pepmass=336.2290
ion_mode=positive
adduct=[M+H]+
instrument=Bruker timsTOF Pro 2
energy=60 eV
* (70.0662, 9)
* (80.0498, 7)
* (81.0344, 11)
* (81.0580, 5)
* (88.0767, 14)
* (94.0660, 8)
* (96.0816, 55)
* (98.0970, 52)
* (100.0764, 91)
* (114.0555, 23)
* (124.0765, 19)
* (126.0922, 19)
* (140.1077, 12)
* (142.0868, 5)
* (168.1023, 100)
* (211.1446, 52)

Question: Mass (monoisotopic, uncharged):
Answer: 335.2209
Question: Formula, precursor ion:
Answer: C18H30N3O3+
Question: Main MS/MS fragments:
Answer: 168.1023 C9H14NO2+; 100.0764 C5H10NO+; 96.0816 C6H10N+
Question: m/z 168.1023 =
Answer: C9H14NO2+
Question: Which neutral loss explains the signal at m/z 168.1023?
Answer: C9H16N2O
Question: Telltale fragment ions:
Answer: 100.0764 = methylene-morpholinium
Question: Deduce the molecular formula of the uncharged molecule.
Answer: C18H29N3O3
Question: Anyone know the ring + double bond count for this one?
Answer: 6
Question: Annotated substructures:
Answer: amide; tertiary amine; piperidine; morpholine
Question: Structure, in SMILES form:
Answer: CC(C)(C)c1cnc(CN2CCCC(C(=O)N3CCOCC3)C2)o1
